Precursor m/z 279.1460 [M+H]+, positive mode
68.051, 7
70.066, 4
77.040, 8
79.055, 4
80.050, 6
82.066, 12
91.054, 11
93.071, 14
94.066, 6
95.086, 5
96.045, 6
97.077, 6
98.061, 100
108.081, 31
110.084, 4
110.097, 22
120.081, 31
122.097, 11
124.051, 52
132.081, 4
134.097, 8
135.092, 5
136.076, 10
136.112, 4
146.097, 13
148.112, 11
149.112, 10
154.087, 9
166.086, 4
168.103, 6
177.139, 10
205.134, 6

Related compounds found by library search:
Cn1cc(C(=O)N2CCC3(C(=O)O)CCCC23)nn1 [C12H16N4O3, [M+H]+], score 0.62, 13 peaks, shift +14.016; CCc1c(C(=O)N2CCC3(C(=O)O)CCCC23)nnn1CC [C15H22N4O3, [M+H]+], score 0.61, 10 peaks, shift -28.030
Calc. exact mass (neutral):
278.1379
Candidate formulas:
C11H23N2O4P (-2.9 ppm), C13H18N4O3 (+3.0 ppm), C13H26O2S2 (+4.7 ppm), C10H22N4O3S (-9.1 ppm); 13 CHNOPSFCl formulas within 10 ppm
Give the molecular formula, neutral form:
C13H18N4O3
Annotation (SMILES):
Cc1c(C(=O)N2CCC3(C(=O)O)CCCC23)nnn1C
Structure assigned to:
rac-(3aR,6aS)-1-(1,5-dimethyl-1H-1,2,3-triazole-4-carbonyl)-octahydrocyclopenta[b]pyrrole-3a-carboxylic acid
Instrument:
Bruker timsTOF Pro 2
Collision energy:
40 eV
CCS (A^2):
161.2
